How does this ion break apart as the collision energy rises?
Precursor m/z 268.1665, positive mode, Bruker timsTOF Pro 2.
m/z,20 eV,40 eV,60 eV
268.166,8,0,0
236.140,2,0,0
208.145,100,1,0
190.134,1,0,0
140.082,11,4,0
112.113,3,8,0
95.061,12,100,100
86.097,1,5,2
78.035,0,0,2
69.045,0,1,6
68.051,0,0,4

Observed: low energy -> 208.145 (C11H18N3O+) base peak; high energy -> 95.061 (C5H7N2+) base peak.
1. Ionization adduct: [M+H]+
2. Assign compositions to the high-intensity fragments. 208.145 C11H18N3O+, 140.082 C6H10N3O+, 95.061 C5H7N2+
3. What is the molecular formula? C13H21N3O3
4. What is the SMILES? COC(=O)C(NC(=O)C(C)n1cccn1)C(C)(C)C
